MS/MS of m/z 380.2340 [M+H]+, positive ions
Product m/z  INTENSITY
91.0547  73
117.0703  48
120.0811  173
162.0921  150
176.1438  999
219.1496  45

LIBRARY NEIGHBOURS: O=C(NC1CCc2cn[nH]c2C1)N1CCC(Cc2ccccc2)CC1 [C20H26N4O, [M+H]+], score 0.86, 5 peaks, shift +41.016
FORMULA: C23H29N3O2
DIAGNOSTIC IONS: 91.0547 = benzyl/tropylium
SMILES: c1cccc(CC2CCN(C(=O)NC(C)c3cccc(NC(C)=O)c3)CC2)c1
NAME: 4-benzyl-N-[1-(3-acetamidophenyl)ethyl]piperidine-1-carboxamide
INSTRUMENT: Bruker timsTOF Pro 2
COLLISION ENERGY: 40 eV
CCS: 192.5
